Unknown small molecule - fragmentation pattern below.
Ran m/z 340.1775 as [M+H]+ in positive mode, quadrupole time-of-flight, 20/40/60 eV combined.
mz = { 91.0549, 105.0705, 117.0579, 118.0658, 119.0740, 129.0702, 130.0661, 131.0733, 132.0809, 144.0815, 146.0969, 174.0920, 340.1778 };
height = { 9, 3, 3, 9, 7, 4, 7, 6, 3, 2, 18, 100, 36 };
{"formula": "C18H21N5O2", "smiles": "n1c(C)cc(C(=O)NCc2cccc(N3CCCC3=O)c2)nc1NC"}
